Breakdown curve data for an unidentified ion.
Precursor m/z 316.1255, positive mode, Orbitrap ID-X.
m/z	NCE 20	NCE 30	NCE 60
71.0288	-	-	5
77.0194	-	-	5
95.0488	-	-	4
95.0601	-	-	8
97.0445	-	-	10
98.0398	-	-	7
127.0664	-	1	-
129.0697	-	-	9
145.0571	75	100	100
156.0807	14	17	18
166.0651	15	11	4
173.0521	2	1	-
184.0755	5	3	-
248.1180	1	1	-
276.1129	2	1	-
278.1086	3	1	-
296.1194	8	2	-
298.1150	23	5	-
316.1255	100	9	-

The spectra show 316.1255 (C17H16F2N3O+) as the strongest signal at low energy, with 145.0571 (C6H7F2N2+) taking its place at high energy.
{"adduct": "[M+H]+", "fragments": "298.1150 C17H14F2N3+, 166.0651 C12H8N+, 156.0807 C11H10N+, 145.0571 C6H7F2N2+", "formula": "C17H15F2N3O", "smiles": "Cc1cc(C(F)F)nn1CC(=O)Nc1cccc2ccccc12", "name": "2-[3-(difluoromethyl)-5-methyl-1H-pyrazol-1-yl]-N-(1-naphthyl)acetamide"}
